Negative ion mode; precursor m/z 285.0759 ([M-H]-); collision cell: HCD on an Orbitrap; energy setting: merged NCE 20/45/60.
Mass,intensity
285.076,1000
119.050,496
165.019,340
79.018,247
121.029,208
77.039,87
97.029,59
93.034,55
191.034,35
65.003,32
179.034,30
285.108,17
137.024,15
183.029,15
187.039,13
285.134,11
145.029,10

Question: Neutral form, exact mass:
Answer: 286.0841
Question: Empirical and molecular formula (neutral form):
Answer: C16H14O5
Question: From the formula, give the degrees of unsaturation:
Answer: 10
Question: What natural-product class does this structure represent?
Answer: Shikimates and Phenylpropanoids > Flavonoids > Flavanones
Question: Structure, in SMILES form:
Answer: Cc1c(O)cc2c(c1O)C(=O)CC(c1ccc(O)cc1)O2
Question: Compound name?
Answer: Poriol
Question: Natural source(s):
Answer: Pinus morrisonicola
